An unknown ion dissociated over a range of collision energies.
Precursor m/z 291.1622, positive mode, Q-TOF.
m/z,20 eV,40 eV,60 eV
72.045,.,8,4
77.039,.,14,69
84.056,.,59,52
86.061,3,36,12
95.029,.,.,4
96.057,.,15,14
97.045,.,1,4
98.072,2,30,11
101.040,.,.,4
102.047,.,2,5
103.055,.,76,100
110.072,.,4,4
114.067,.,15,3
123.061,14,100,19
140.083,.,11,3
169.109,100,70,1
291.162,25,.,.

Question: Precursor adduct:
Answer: [M+H]+
Question: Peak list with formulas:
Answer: 169.109 C7H13N4O+; 140.083 C6H10N3O+; 123.061 C8H8F+; 114.067 C4H8N3O+; 98.072 C4H8N3+; 86.061 C4H8NO+; 84.056 C3H6N3+; 77.039 C6H5+
Question: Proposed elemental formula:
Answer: C15H19FN4O
Question: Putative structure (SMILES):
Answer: CC(c1ccccc1F)N1CCOC(c2nncn2C)C1
